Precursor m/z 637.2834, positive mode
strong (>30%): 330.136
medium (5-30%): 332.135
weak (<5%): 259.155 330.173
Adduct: [2M+Na]+
Formula: C14H21N5OS
Precursor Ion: C28H42N10NaO2S2+
Instrument: Bruker timsTOF Pro 2
Collision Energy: 60 eV
Ccs: 262.9
